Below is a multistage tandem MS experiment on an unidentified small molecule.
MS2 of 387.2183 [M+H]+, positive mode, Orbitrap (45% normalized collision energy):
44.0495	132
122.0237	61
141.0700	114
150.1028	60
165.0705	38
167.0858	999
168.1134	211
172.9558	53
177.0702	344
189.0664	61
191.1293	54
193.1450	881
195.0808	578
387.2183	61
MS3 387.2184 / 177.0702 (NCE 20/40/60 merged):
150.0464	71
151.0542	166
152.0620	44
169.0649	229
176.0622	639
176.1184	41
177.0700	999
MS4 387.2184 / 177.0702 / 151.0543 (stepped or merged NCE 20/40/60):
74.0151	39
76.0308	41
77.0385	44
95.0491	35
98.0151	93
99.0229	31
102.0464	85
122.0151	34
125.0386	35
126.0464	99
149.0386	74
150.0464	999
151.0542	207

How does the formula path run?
C24H27N4O+, minus C10H18N4O gives C14H9+, minus C2H2 gives C12H7+
Q: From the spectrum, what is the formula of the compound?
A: C24H26N4O
Q: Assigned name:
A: 3-cyclopentyl-7-[2-(naphthalen-2-yl)cyclopropanecarbonyl]-5H,6H,7H,8H-[1,2,4]triazolo[4,3-a]pyrazine
Q: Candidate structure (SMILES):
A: O=C(C1CC1c1ccc2ccccc2c1)N1CCn2c(nnc2C2CCCC2)C1
